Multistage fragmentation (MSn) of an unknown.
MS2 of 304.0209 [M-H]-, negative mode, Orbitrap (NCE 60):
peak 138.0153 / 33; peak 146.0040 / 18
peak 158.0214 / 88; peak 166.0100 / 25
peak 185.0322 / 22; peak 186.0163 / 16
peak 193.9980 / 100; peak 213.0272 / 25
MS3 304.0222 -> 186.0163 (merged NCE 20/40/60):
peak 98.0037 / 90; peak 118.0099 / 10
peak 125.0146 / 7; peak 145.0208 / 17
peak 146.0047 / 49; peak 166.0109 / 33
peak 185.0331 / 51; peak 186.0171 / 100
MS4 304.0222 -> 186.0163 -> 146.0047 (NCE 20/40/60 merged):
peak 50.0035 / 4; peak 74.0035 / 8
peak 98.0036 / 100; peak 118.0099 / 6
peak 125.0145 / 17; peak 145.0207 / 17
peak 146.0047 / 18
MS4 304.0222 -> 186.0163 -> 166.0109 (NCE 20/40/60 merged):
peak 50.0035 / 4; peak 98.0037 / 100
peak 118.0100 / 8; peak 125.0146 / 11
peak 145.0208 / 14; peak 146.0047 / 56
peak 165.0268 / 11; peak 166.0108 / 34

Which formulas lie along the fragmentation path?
C10H6ClF3N5O- -(C2H3ClN4)-> C8H3F3NO- -(F2H2)-> C8HFNO-
C10H6ClF3N5O- -(C2H3ClN4)-> C8H3F3NO- -(FH)-> C8H2F2NO-
- Give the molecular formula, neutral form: C10H7ClF3N5O
- Structure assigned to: N-[2-chloro-5-(trifluoromethyl)phenyl]-2-(1H-tetraazol-1-yl)acetamide
- Structure, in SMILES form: n1(CC(=O)Nc2cc(C(F)(F)F)ccc2Cl)cnnn1
